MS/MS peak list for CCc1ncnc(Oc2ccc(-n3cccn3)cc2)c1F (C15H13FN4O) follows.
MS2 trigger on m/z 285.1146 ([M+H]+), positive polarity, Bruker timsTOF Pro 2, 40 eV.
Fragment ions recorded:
```
MZ:68.0501 I:2
MZ:89.0389 I:15
MZ:90.0374 I:4
MZ:96.0450 I:5
MZ:102.0341 I:2
MZ:115.0545 I:8
MZ:116.0503 I:100
MZ:131.0605 I:2 ann:C8H7N2+
MZ:142.0539 I:19 ann:C6H7FN2O+
MZ:143.0609 I:68 ann:C9H7N2+
MZ:170.0716 I:39
MZ:185.0823 I:4
MZ:214.0784 I:3
MZ:217.0777 I:6 ann:C12H10FN2O+
MZ:241.0884 I:4 ann:C13H10FN4+
MZ:258.1044 I:3
MZ:270.0916 I:6 ann:C14H11FN4O+
MZ:285.1149 I:14 ann:C15H14FN4O+
```
Collision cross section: 171.7
